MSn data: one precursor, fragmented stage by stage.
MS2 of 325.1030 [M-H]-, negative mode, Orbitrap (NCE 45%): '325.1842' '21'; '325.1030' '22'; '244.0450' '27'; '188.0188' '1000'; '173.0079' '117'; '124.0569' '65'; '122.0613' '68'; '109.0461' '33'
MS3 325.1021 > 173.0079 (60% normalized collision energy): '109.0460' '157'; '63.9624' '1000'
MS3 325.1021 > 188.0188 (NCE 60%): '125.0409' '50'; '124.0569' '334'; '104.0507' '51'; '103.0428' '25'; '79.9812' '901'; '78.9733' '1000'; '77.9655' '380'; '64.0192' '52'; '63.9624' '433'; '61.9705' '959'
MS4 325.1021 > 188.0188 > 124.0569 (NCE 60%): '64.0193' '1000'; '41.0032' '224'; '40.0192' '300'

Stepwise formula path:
C15H18FN2O3S- -(C8H12N2O)-> C7H6FO2S-
C15H18FN2O3S- -(C8H11NO)-> C7H7FNO2S-
1. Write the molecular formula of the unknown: C15H19FN2O3S
2. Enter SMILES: Cc1cc(S(=O)(=O)NCCC(O)c2cccn2C)ccc1F
